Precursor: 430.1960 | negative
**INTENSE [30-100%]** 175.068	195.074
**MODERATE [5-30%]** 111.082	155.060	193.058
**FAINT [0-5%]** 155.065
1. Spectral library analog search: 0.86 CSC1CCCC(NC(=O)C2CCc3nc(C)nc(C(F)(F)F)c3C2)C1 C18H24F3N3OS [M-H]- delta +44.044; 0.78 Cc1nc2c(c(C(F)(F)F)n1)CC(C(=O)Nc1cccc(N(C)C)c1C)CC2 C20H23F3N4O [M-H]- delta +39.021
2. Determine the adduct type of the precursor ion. [M+HCOO]-
3. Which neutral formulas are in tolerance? C19H26F3N3O2 (+0.2 ppm), C18H32N3O2PS (+6.5 ppm), C17H34ClFNO3P (+7.6 ppm); 58 CHNOPSFCl formulas within 10 ppm
4. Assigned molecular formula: C19H26F3N3O2
5. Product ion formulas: 195.074 C10H9F2N2-; 193.058 C10H7F2N2-; 175.068 C10H8FN2-; 155.060 C10H7N2-; 111.082 C7H11O-
6. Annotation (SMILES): Cc1nc2c(c(C(F)(F)F)n1)CC(C(=O)NCC1(CO)CCCCC1)CC2
7. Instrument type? Bruker timsTOF Pro 2
8. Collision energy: 60 eV
9. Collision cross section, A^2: 203.3
